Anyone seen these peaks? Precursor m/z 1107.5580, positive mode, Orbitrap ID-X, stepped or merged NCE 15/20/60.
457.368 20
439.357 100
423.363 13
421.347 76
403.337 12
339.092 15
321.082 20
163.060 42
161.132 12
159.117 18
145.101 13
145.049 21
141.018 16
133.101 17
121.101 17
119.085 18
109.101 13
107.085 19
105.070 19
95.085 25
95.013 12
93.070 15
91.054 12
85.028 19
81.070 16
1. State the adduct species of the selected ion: [M+H]+
2. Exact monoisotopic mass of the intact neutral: 1106.5509
3. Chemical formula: C53H86O24
4. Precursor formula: C53H87O24+
5. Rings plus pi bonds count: 11
6. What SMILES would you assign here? CC1(C)CC2C3=CCC4C5(C)CCC(OC6OC(C(=O)O)C(O)C(O)C6OC6OC(CO)C(O)C(O)C6O)C(C)(CO)C5CCC4(C)C3(C)CCC2(C)C(OC2OCC(O)C(OC3OC(CO)C(O)C(O)C3O)C2O)C1O
